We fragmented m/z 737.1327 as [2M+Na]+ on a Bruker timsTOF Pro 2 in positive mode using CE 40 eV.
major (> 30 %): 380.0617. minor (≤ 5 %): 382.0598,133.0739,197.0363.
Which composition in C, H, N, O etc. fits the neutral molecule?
C15H17ClFN3O2S
Proposed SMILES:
CC(C)n1cnc(S(=O)(=O)N2CCCc3c(Cl)ccc(F)c32)c1
Compound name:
5-chloro-8-fluoro-1-{[1-(propan-2-yl)-1H-imidazol-4-yl]sulfonyl}-1,2,3,4-tetrahydroquinoline
